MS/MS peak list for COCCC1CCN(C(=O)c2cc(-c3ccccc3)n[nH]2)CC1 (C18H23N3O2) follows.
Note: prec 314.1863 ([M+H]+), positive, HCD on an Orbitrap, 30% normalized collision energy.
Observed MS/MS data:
DOMINANT (>30%) at m/z 314.1862,205.1334.
INTERMEDIATE (5-30%) at m/z 190.1099,185.0960,163.0864,162.0914,70.0649.
MINOR (<5%) at m/z 286.1669,215.0743,150.0910,124.0868,102.0909.
